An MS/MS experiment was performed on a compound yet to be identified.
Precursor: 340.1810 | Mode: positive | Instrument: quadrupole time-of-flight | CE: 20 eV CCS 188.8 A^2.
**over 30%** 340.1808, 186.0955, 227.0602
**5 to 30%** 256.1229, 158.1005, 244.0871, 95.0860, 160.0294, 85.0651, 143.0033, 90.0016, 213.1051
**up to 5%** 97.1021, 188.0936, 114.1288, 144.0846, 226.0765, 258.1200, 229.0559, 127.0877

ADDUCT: [M+H]+
NEUTRAL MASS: 339.1729
FORMULA: C15H25N5O2S
RDBE: 6
GROUPS: amide, thioether
SMILES: CC1CCC(NC(=O)CSc2nnnn2C2CCOCC2)CC1
